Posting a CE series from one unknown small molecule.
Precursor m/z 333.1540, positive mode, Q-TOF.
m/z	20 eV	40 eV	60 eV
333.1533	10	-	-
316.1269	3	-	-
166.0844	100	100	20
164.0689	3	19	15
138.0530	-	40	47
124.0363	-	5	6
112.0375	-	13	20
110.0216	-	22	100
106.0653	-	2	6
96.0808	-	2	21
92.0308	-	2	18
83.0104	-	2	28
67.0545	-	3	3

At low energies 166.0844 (C7H11F3N+) dominates the spectrum; 110.0216 (C3H3F3N+) does so at high energies.
Adduct: [M+H]+
Fragments: 166.0844 C7H11F3N+; 164.0689 C7H9F3N+; 138.0530 C5H7F3N+; 112.0375 C3H5F3N+; 110.0216 C3H3F3N+; 96.0808 C6H10N+; 92.0308 C3H4F2N+; 83.0104 C2H2F3+
Formula: C14H19F3N4O2
Smiles: COc1ncc(NC2CCN(CC(F)(F)F)CC2)cc1C(N)=O
Name: 2-methoxy-5-{[1-(2,2,2-trifluoroethyl)piperidin-4-yl]amino}pyridine-3-carboxamide
